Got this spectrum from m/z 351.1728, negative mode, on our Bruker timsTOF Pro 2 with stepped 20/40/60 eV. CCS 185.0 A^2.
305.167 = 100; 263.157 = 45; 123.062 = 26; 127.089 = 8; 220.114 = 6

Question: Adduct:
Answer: [M+HCOO]-
Question: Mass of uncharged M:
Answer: 306.1744
Question: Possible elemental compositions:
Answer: C17H23FN2O2 (+0.8 ppm), C10H20F2N8O (+5.8 ppm), C17H26N2OS (-6.5 ppm); 17 CHNOPSFCl formulas within 10 ppm
Question: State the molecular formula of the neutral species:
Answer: C17H23FN2O2
Question: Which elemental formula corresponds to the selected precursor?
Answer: C18H24FN2O4-
Question: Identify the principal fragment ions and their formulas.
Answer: 305.167 C17H22FN2O2-; 263.157 C15H20FN2O-; 220.114 C13H15FNO-; 127.089 C6H11N2O-; 123.062 C8H8F-
Question: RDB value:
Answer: 7
Question: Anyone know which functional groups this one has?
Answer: amide, benzene ring, pyrrolidine, aryl fluoride
Question: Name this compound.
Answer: 1-acetyl-N-[2-(4-fluoro-2-methylphenyl)ethyl]-3-methylpyrrolidine-3-carboxamide
Question: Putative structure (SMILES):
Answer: CC(=O)N1CCC(C)(C(=O)NCCc2ccc(F)cc2C)C1
